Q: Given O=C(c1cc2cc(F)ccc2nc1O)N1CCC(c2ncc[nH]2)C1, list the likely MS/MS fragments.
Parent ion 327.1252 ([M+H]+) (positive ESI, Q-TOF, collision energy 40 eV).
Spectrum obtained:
109.0771, 0.06
134.0409, 0.12
138.1034, 0.21
146.0409, 0.05
162.0359, 0.04
190.0306, 1.00
